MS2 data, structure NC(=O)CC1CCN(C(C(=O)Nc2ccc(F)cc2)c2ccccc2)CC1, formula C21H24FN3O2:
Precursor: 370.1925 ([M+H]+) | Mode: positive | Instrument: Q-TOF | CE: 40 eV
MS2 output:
strong (>30%): 150.0354 200.0873 231.1497
medium (5-30%): 82.0657 91.0548 122.0405 126.0918 143.1185
weak (<5%): 112.0761 214.1228 228.0824
CCS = 194.8
